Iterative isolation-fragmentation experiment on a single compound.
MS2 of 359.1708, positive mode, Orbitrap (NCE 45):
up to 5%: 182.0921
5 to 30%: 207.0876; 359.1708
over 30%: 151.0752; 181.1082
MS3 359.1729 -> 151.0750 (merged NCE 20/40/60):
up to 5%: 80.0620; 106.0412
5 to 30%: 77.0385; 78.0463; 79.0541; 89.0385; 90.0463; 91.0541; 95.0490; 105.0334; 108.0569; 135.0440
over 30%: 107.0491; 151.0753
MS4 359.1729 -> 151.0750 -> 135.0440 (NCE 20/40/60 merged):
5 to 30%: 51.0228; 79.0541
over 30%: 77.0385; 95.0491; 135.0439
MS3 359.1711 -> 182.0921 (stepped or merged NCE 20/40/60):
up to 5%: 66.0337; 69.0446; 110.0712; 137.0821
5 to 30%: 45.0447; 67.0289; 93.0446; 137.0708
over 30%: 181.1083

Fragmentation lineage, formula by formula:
C18H23N4O4+ -(C9H12N4O2)-> C9H11O2+ -(CH4)-> C8H7O2+
- Precursor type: [M+H]+
- Suggest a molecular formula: C18H22N4O4
- SMILES: COc1ccc(CC(=O)Nc2cc(N3CCOCC3)ncn2)cc1OC
